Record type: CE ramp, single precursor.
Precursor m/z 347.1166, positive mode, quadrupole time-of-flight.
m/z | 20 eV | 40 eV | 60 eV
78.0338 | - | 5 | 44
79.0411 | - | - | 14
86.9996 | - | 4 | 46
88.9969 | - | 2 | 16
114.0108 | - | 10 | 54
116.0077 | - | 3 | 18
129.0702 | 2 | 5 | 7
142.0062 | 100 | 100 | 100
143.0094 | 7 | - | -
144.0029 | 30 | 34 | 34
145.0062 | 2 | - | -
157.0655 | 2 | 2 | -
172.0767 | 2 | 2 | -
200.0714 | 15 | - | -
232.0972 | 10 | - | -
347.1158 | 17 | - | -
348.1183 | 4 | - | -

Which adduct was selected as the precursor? [M+H]+. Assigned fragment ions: 232.0972 C13H14NO3+; 200.0714 C12H10NO2+; 142.0062 C6H5ClNO+; 114.0108 C5H5ClN+; 78.0338 C5H4N+. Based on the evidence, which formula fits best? C18H19ClN2O3. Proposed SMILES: COC(=O)C1CN(C(=O)c2cc(Cl)cn2C)CC1c1ccccc1.
